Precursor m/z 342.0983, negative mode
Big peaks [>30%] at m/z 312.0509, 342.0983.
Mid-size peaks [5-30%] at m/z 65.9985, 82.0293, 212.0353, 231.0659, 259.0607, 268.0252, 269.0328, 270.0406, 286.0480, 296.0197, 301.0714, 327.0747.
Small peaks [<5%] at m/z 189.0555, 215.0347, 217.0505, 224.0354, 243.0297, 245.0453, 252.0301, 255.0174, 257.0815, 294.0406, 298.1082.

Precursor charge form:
[M-H]-
Formula:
C18H17NO6
State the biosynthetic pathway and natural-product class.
Polyketides; Aromatic polyketides
Functional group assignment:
ketone; phenol; benzene ring
Propose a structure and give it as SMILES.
CC(=O)c1c(O)c(C)c(O)c2c1OC1=CC(=O)C(=C(C)N)C(=O)C12C
Compound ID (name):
Usenamine A
What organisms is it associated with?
Dolichousnea longissima
Instrument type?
Orbitrap ID-X, MSn scans merged into one pseudo-MS2
Energy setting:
merged NCE 20/40/45/60
